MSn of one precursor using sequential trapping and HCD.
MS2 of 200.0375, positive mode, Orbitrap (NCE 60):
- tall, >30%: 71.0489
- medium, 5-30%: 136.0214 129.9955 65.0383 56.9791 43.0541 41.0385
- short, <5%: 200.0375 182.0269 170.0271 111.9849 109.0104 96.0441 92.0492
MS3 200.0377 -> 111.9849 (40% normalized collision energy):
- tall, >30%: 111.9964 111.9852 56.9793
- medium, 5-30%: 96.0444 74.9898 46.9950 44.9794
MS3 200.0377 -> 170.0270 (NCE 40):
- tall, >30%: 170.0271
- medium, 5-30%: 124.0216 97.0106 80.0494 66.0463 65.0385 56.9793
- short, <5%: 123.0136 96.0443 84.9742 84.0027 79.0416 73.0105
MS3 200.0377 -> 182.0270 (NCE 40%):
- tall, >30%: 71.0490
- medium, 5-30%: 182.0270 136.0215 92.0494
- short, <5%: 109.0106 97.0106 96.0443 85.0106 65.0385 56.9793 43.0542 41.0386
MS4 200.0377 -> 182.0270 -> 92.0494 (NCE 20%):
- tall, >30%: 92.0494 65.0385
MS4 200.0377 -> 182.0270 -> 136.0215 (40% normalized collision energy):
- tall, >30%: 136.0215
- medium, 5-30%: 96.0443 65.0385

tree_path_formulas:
C8H10NO3S+ -(C4H8O2)-> C4H2NOS+
C8H10NO3S+ -(CH2O)-> C7H8NO2S+
C8H10NO3S+ -(H2O)-> C8H8NO2S+ -(CH2O2)-> C7H6NS+
{"adduct": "[M+H]+", "formula": "C8H9NO3S", "name": "2-(oxolan-2-yl)-1,3-thiazole-4-carboxylic acid", "smiles": "O=C(O)c1csc(C2CCCO2)n1"}
